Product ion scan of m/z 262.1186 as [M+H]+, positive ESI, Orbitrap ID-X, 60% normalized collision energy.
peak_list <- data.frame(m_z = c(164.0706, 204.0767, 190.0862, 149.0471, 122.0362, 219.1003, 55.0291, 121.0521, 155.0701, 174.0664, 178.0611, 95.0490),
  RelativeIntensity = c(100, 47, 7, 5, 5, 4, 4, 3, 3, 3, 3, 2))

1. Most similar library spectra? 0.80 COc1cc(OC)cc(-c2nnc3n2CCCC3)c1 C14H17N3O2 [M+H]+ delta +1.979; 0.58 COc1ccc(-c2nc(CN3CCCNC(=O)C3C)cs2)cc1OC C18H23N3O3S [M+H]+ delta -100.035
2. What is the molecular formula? C13H15N3O3
3. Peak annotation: 204.0767 C10H10N3O2+; 122.0362 C7H6O2+
4. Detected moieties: methoxy; benzene ring
5. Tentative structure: COc1cc(OC)cc(-c2nnc3n2CCOC3)c1
